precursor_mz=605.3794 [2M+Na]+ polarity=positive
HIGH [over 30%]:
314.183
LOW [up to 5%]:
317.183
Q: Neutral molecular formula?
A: C16H25N3O2
Q: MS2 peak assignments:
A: 314.183 C16H25N3NaO2+
Q: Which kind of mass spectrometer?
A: Bruker timsTOF Pro 2
Q: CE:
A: 20 eV
Q: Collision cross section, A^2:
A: 236.3
